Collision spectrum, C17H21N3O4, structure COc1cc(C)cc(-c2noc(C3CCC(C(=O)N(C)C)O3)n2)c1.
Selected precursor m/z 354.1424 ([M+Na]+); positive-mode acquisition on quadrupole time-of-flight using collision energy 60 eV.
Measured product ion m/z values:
- high: 72.045 [C3H6NO+], 114.092 [C6H12NO+]
- mid: 118.055, 133.101, 243.018
- low: 171.140
